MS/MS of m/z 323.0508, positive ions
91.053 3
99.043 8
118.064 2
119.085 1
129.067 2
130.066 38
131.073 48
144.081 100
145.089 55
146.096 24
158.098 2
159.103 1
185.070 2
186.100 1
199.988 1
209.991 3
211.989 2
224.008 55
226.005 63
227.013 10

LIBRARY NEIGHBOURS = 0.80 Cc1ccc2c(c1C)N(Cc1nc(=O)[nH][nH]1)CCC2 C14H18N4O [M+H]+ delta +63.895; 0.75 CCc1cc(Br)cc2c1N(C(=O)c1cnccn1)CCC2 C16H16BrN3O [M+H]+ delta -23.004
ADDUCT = [M+H]+
FORMULA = C13H15BrN4O
GROUPS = aniline nitrogen, benzene ring, aryl bromide
SMILES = C1Cc2cc(C)c(Br)cc2N(Cc2nc(=O)[nH][nH]2)C1
INSTRUMENT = Bruker timsTOF Pro 2
COLLISION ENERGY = 60 eV
CCS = 161.1
